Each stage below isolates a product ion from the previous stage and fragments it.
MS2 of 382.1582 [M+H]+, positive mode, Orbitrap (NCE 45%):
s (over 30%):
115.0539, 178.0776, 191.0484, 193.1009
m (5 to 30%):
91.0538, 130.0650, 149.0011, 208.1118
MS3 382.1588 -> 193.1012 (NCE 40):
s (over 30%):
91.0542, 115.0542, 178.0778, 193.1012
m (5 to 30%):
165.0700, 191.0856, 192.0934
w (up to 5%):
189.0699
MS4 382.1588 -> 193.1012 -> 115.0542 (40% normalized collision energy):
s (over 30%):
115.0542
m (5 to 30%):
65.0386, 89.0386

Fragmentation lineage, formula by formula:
C21H24N3O2S+ -(C6H11N3O2S)-> C15H13+ -(C6H6)-> C9H7+
Q: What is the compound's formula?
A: C21H23N3O2S
Q: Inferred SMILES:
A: CC(C)n1cnc(S(=O)(=O)N2Cc3ccccc3C(c3ccccc3)C2)c1
